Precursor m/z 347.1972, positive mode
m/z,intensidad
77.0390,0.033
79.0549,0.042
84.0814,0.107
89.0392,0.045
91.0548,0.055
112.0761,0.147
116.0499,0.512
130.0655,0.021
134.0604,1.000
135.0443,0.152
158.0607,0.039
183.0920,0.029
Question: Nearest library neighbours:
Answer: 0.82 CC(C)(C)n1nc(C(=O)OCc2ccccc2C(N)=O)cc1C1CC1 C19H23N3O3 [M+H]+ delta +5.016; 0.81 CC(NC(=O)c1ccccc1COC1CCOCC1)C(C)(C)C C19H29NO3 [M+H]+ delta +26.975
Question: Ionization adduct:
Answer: [M+H]+
Question: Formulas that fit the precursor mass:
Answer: C19H26N2O4 (+1.9 ppm), C20H22N6 (-1.9 ppm), C13H28F2N2O6 (-4.7 ppm), C17H23FN6O (-5.2 ppm); 38 CHNOPSFCl formulas within 10 ppm
Question: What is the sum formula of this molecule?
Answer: C19H26N2O4
Question: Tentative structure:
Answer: C1(NC(=O)c2ccccc2COC2CCOCC2)CCC(=O)NC1C
Question: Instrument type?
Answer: Bruker timsTOF Pro 2
Question: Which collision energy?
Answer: 60 eV
Question: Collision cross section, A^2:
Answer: 178.2
